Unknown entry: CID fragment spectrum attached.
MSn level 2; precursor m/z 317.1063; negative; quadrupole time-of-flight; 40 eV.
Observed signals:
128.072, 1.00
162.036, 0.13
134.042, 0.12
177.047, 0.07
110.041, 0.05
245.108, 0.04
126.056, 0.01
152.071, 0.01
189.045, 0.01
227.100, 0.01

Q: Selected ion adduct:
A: [M-H]-
Q: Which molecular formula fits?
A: C15H15FN4O3
Q: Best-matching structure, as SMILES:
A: c1(F)ccc(-n2cc(C(=O)N3CCC(C)(C(=O)O)C3)nn2)cc1
